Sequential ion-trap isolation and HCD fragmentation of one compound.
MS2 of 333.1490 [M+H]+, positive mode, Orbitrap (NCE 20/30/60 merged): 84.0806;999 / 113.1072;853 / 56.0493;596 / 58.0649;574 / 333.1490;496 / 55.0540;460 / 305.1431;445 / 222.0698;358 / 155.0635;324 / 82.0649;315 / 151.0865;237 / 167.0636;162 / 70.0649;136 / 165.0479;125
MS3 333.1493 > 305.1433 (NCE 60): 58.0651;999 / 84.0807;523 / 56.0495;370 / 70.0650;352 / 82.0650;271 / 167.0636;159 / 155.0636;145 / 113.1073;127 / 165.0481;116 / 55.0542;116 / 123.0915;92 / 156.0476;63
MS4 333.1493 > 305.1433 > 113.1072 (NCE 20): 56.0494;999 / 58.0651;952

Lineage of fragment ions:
C15H21N6OS+ -(N2)-> C15H21N4OS+
Question: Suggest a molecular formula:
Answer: C15H20N6OS
Question: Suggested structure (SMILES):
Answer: c1(NC(=O)c2cn(C3CCNCC3)nn2)nc2c(s1)CCCC2
